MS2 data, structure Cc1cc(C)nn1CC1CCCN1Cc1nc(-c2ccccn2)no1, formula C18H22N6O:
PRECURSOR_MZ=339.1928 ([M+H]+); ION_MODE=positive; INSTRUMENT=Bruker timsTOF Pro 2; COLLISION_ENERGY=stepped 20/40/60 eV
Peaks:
81.0573 : 3 = C5H7N+
82.0648 : 2 = C5H8N+
84.0808 : 17 = C5H10N+
94.0653 : 5 = C6H8N+
96.0809 : 100 = C6H10N+
109.0761 : 7 = C6H9N2+
139.0870 : 12
192.1501 : 85 = C11H18N3+
243.1245 : 5 = C13H15N4O+
339.1932 : 20 = C18H23N6O+
